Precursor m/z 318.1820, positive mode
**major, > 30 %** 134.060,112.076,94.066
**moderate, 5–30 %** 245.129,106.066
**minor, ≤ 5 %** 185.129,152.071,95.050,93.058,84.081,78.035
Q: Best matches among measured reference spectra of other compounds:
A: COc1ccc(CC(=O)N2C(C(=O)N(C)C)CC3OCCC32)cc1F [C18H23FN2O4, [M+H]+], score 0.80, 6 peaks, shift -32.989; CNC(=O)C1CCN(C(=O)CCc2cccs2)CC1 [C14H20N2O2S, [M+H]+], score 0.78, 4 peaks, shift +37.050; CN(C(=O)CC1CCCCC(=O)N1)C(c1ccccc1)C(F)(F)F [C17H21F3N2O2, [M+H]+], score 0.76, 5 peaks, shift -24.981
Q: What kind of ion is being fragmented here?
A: [M+H]+
Q: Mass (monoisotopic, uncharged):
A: 317.1739
Q: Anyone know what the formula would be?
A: C17H23N3O3
Q: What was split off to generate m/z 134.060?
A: C9H16N2O2
Q: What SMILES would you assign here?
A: CN(C)C(=O)C1CC2OCCC2N1C(=O)CCc1cccnc1
Q: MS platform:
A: Bruker timsTOF Pro 2
Q: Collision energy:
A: 40 eV
Q: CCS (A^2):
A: 169.8
